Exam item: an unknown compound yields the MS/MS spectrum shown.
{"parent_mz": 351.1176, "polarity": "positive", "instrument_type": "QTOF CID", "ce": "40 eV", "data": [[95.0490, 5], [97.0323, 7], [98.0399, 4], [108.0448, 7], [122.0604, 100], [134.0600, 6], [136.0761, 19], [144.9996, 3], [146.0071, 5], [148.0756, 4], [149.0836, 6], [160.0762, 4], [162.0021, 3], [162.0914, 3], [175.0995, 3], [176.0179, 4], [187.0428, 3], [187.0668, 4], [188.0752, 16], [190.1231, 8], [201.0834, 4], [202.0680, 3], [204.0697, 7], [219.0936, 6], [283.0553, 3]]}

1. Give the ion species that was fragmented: [M+H]+
2. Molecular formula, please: C17H19FN2O3S
3. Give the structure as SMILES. COc1ccc(N(C(C)C2CC2)S(=O)(=O)c2cncc(F)c2)cc1
